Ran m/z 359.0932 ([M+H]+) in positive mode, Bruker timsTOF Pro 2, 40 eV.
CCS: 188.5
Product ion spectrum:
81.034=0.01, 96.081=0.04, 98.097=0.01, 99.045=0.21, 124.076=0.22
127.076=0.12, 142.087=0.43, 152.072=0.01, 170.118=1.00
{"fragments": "170.118 C9H16NO2+, 142.087 C7H12NO2+, 127.076 C7H11O2+, 124.076 C7H10NO+, 99.045 C5H7O2+", "formula": "C16H20Cl2N2O3", "rdbe": "7", "groups": "ester; amide; tertiary amine; benzene ring; piperidine; aryl chloride", "smiles": "CCOC(=O)C1CCCN(CC(=O)Nc2cc(Cl)ccc2Cl)C1", "name": "ethyl 1-{[(2,5-dichlorophenyl)carbamoyl]methyl}piperidine-3-carboxylate"}
